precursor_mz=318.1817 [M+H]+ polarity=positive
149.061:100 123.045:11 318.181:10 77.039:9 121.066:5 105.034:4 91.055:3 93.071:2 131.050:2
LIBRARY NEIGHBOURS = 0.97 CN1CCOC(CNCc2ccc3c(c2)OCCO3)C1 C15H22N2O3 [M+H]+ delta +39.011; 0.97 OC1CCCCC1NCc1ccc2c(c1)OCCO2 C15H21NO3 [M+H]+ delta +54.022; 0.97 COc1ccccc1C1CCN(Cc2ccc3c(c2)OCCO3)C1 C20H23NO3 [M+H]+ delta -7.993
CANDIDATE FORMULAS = C9H25ClFN7O2 (+0.6 ppm), C17H23N3O3 (+1.5 ppm), C12H23F4N3O2 (+5.6 ppm); 23 CHNOPSFCl formulas within 10 ppm
FORMULA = C17H23N3O3
SMILES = COCCn1nc(C)c(NCc2ccc3c(c2)OCCO3)c1C
NAME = N-[(2,3-dihydro-1,4-benzodioxin-6-yl)methyl]-1-(2-methoxyethyl)-3,5-dimethyl-1H-pyrazol-4-amine
INSTRUMENT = Bruker timsTOF Pro 2
COLLISION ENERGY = stepped 20/40/60 eV
CCS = 176.0
